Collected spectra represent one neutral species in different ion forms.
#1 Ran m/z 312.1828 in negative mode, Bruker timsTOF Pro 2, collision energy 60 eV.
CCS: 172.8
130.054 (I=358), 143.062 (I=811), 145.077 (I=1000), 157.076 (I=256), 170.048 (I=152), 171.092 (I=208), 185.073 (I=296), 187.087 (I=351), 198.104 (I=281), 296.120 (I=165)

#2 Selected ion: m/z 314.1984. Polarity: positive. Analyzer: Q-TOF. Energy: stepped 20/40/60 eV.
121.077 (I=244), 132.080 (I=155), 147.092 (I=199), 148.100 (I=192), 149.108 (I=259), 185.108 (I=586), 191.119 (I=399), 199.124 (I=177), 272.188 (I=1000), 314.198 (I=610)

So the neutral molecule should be 313.1901 from 312.1828 as [M-H]-; 313.1911 from 314.1984 as [M+H]+.
FORMULA: C17H23N5O
FRAGMENTS: from the [M+H]+ precursor, 272.188 C15H22N5+; 191.119 C11H15N2O+; 185.108 C12H13N2+; 149.108 C9H13N2+; 121.077 C7H9N2+
SMILES: CC(=O)Nc1cccc2c1CCCN2Cc1cn(C(C)C)nn1
NAME: N-(1-{[1-(propan-2-yl)-1H-1,2,3-triazol-4-yl]methyl}-1,2,3,4-tetrahydroquinolin-5-yl)acetamide
